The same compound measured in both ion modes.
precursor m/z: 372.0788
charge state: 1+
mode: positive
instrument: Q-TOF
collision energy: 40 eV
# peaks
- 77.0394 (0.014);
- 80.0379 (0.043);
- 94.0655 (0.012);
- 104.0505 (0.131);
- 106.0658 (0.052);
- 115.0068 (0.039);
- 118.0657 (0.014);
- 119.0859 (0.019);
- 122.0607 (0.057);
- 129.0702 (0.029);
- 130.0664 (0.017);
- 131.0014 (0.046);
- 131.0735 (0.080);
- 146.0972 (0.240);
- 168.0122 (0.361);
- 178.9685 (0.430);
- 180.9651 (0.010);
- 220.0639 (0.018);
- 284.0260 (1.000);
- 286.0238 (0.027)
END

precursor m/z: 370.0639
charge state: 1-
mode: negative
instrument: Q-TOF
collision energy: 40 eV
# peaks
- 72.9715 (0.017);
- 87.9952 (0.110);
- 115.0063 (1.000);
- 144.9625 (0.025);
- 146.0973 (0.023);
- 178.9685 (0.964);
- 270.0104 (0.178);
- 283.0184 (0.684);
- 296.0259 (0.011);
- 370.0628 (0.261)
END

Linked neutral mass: 371.0715 from 372.0788 as [M+H]+; 371.0712 from 370.0639 as [M-H]-
Question: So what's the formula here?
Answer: C15H18ClN3O4S
Question: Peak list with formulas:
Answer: from the [M-H]- precursor, 270.0104 C10H9ClN3O2S-; 178.9685 C4H4ClN2O2S-; 115.0063 C4H4ClN2-
Question: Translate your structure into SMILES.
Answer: c1(S(=O)(=O)Nc2ccc(CC(CC)C(=O)O)cc2)c(Cl)cnn1C
